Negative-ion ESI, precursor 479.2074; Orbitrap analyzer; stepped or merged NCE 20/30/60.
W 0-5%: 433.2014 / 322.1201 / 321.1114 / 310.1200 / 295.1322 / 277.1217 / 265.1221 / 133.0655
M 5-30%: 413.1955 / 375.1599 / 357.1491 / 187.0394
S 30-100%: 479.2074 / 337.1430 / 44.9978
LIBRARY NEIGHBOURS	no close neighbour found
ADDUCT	[M+HCOO]-
CANDIDATE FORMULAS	C13H24F6N10 (+0.5 ppm), C21H31N4O4P (+2.1 ppm), C24H31FO6 (-2.9 ppm), C20H32F6OS (+3.2 ppm); 72 CHNOPSFCl formulas within 5 ppm
FORMULA	C24H31FO6
PRECURSOR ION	C25H32FO8-
FRAGMENTS	413.1955 C24H29O6-, 337.1430 C21H21O4-, 310.1200 C19H18O4-
GROUPS	ketone, alcohol, steroid-type tetracycle
NAME	Triamcinolone acetonide
SMILES	CC1(C)OC2CC3C4CCC5=CC(=O)C=CC5(C)C4(F)C(O)CC3(C)C2(C(=O)CO)O1
